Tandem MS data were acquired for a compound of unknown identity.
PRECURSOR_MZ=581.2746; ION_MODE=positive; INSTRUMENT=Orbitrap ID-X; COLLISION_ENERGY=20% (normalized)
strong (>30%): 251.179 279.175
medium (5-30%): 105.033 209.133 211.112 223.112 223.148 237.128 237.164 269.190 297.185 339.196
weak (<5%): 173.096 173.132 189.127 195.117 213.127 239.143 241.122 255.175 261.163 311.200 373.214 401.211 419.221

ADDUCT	[M+H]+
FORMULA	C33H40O9
SMILES	CC(=O)OCC1=CCC2C(C=C(C)C(=O)C3(OC(C)=O)CC(C)C(OC(=O)c4ccccc4)C3C1OC(C)=O)C2(C)C
NAME	Euphorbia factor L7b
